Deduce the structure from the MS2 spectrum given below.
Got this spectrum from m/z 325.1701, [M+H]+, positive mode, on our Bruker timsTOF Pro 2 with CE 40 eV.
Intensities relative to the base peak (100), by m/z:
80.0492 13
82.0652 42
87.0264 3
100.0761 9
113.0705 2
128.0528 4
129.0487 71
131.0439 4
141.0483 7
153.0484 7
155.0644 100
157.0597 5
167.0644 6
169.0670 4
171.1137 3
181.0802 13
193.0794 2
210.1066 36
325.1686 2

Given [M+H]+, one obtains M = 325.1701 - 1.0073 = 324.1628 Da.
Of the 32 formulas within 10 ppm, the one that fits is C15H24N4O2S (+2.5 ppm, RDBE 6).
Assign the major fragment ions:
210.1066 C10H16N3S+, loss of C5H9NO2
181.0802 C9H13N2S+, loss of C6H12N2O2
155.0644 C7H11N2S+, loss of C8H14N2O2
129.0487 C5H9N2S+, loss of C10H16N2O2
100.0761 C5H10NO+, loss of C10H15N3OS; methylene-morpholinium
82.0652 C5H8N+, loss of C10H17N3O2S
80.0492 C5H6N+, loss of C10H19N3O2S
Observed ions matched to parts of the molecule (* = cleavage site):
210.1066 *CN1CCN(c2nc(C)c(C)s2)CC1
181.0802 *CCN(CC*)c1nc(C)c(C)s1
129.0487 *N(*)c1nc(C)c(C)s1
Record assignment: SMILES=Cc1nc(N2CCN(CC(=O)N3CCOCC3)CC2)sc1C; formula=C15H24N4O2S
